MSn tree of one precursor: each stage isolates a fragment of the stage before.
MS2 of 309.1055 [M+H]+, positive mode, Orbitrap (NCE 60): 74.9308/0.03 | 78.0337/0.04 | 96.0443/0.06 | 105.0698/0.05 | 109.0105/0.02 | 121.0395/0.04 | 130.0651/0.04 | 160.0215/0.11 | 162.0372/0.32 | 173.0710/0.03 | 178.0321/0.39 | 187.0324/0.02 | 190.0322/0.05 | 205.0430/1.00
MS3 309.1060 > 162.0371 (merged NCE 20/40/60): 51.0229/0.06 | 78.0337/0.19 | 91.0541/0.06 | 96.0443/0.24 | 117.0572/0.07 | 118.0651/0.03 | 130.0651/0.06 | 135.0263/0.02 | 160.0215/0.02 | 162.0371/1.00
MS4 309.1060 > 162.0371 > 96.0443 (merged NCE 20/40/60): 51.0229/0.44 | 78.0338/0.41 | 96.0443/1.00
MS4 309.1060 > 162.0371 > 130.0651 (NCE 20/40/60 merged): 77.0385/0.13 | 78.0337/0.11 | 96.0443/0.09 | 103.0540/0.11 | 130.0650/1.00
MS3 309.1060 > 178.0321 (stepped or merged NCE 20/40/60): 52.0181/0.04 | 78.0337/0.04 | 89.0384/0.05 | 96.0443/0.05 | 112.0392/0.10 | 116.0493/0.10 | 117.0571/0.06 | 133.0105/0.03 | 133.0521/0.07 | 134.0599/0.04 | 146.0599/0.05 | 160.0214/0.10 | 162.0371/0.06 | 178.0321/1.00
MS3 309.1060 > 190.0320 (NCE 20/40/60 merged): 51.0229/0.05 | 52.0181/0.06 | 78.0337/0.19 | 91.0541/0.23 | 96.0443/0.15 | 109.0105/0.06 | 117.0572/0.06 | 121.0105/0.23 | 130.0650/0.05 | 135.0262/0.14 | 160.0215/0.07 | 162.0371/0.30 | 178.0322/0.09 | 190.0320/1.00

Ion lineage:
C18H17N2OS+ -(C9H9NO)-> C9H8NS+ -(S)-> C9H8N+
C18H17N2OS+ -(C8H9N)-> C10H8NOS+
1. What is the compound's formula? C18H16N2OS
2. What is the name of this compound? N-(1-PHENYLETHYL)-6-(THIOPHEN-2-YL)PYRIDINE-3-CARBOXAMIDE
3. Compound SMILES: CC(NC(=O)c1ccc(-c2cccs2)nc1)c1ccccc1
